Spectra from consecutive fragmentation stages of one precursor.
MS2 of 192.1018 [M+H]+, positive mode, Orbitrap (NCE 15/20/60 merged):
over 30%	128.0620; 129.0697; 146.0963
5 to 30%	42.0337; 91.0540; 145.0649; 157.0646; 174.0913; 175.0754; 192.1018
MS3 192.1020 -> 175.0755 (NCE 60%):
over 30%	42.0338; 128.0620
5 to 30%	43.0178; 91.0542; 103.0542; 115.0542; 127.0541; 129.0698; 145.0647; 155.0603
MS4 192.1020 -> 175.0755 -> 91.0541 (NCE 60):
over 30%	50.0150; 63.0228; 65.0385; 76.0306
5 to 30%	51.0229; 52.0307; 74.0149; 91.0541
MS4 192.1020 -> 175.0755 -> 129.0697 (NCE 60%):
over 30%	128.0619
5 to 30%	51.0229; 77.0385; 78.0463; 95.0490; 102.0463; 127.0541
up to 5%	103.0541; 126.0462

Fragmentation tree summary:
C11H14NO2+ -(H3N)-> C11H11O2+ -(C4H4O2)-> C7H7+
C11H14NO2+ -(H3N)-> C11H11O2+ -(CH2O2)-> C10H9+
formula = C11H13NO2
smiles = NC1(C(=O)O)CC(c2ccccc2)C1
